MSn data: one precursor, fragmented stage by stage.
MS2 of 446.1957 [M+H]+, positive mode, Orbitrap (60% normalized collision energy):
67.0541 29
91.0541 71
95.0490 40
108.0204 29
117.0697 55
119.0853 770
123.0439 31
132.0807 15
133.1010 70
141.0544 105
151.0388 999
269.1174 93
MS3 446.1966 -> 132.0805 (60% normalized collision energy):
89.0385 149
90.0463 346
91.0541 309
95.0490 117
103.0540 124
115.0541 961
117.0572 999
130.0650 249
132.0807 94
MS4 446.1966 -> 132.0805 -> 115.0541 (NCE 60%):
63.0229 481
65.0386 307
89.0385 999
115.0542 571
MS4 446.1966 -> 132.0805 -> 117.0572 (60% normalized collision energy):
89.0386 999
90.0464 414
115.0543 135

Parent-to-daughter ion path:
C27H28NO5+ -(C18H18O5)-> C9H10N+ -(H3N)-> C9H7+
C27H28NO5+ -(C18H18O5)-> C9H10N+ -(CH3)-> C8H7N+
{"formula": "C27H27NO5", "smiles": "COc1ccc(C(=O)NC2(C(=O)O)Cc3ccccc3C2)cc1OCCc1cccc(C)c1"}
